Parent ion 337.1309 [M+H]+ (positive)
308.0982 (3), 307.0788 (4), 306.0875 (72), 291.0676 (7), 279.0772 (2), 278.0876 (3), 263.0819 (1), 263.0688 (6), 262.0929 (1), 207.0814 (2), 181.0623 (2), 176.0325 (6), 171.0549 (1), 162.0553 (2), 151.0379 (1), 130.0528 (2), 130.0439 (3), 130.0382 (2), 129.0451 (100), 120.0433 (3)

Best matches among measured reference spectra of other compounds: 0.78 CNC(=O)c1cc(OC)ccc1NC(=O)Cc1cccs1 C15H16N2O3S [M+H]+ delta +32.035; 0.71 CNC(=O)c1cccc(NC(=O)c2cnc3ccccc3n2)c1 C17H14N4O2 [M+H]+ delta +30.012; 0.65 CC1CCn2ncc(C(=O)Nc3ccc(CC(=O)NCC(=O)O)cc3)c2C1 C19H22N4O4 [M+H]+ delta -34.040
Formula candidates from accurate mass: C18H16N4O3 (+4.1 ppm), C13H22F2N4S2 (-5.3 ppm), C15H18ClFN6 (-8.7 ppm); 64 CHNOPSFCl formulas within 10 ppm
Which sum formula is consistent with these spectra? C18H16N4O3
Any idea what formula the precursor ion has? C18H17N4O3+
What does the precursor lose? CH5N (methylamine) to 306.0875
Compound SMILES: CNC(=O)c1cc(OC)ccc1NC(=O)c1cnc2ccccc2n1
Instrument: Bruker timsTOF Pro 2
Collision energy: 40 eV
CCS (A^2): 180.3
